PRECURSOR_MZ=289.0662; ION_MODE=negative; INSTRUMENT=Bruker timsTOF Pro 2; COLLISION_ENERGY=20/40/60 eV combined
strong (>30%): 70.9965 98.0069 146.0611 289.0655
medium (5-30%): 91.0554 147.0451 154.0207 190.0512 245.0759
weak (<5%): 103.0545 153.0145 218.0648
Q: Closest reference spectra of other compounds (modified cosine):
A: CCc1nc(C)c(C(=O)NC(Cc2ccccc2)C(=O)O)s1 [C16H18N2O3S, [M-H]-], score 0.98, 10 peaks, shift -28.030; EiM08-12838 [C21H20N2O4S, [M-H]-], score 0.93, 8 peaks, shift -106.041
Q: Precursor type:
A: [M-H]-
Q: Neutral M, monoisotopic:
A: 290.0725
Q: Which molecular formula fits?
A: C14H14N2O3S
Q: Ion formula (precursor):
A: C14H13N2O3S-
Q: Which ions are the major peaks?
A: 245.0759 C13H13N2OS-; 190.0512 C10H8NO3-; 154.0207 C6H6N2OS-; 146.0611 C9H8NO-; 98.0069 C4H4NS-
Q: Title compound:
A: (2S)-2-[(4-methyl-1,3-thiazol-5-yl)formamido]-3-phenylpropanoic acid
Q: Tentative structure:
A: Cc1ncsc1C(=O)NC(Cc1ccccc1)C(=O)O
